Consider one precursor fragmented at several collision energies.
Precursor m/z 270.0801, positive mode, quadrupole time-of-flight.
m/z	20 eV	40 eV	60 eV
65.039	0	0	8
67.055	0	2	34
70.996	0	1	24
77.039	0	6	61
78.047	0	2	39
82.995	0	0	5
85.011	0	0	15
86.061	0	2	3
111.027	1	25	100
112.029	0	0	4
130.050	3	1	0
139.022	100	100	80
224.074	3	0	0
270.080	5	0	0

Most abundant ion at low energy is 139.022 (C7H7OS+); at high energy it is 111.027 (C6H7S+).
ADDUCT	[M+H]+
FORMULA	C12H15NO4S
SMILES	c1c(C)sc(C)c1C(=O)N1CCOC(C(=O)O)C1
